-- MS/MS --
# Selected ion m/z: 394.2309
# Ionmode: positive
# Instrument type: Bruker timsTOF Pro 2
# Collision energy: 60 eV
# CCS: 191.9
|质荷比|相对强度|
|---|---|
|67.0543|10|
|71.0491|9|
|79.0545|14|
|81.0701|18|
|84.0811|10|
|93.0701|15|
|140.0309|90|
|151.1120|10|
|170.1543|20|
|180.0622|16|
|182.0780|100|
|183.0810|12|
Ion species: [M+H]+
Which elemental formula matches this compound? C21H29F2N3O2
Predicted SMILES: c1(F)cccc(F)c1N1CCC(NC(=O)N2CCCC(C3CCCCO3)C2)C1
Which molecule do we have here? N-[1-(2,6-difluorophenyl)pyrrolidin-3-yl]-3-(oxan-2-yl)piperidine-1-carboxamide
